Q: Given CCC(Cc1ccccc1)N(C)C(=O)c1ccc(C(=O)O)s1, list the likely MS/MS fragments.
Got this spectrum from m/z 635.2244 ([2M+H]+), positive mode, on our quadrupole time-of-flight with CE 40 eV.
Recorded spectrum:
major [> 30 %]: 91.054 [C7H7+] 186.023 [C7H8NO3S+] 318.116 [C17H20NO3S+]
moderate [5–30 %]: 133.102 [C10H13+]
minor [≤ 5 %]: 154.980 [C6H3O3S+] 155.987 [C6H4O3S+]
